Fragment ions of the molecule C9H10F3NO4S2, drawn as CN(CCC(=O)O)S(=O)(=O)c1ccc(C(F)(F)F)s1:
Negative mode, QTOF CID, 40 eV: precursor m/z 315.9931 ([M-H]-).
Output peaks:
    m/z (Th)       Height   assignment
     130.977            5      C5HF2S-
     144.980            6
     150.983          100     C5H2F3S-
     160.004           13
     164.987           30
     180.009            2
     243.972           25 C6H5F3NO2S2-
